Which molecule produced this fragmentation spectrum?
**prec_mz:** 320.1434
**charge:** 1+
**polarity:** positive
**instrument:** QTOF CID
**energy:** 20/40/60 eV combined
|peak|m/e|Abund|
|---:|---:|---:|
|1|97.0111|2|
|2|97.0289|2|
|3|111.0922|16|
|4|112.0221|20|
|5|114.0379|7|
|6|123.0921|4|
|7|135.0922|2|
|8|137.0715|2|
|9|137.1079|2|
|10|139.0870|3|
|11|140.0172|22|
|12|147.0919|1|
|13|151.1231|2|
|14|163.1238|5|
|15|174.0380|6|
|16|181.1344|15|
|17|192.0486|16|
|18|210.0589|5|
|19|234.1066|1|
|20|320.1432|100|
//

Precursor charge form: [M+H]+
What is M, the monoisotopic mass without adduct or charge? 319.1354
Parent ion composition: C16H22N3O2S+
Product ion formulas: 192.0486 C10H10NOS+; 181.1344 C10H17N2O+; 140.0172 C6H6NOS+; 112.0221 C5H6NS+; 111.0922 C6H11N2+
Annotation, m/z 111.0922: C6H11N2+
From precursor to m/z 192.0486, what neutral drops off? C6H12N2O
From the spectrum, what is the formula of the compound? C16H21N3O2S
DBE: 8
What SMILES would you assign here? Cc1cscc1NC(=O)C1CCOC1c1c(C)nn(C)c1C
